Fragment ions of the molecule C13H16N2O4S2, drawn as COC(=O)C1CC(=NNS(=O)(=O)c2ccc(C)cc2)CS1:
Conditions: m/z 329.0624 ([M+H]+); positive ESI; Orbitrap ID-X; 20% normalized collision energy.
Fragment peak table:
strong (>30%): 158.027 [C6H8NO2S+] 130.032 [C5H8NOS+] 173.038 [C6H9N2O2S+] 159.035 [C6H9NO2S+]
medium (5-30%): 103.021 [C4H7OS+] 126.001 [C5H4NOS+] 100.021 [C4H6NS+] 174.046 [C6H10N2O2S+] 113.017 [C4H5N2S+]
weak (<5%): 155.016 [C7H7O2S+] 157.032 [C7H9O2S+] 85.010 [C4H5S+] 141.012 [C5H5N2OS+] 248.074 144.011 [C5H6NO2S+]
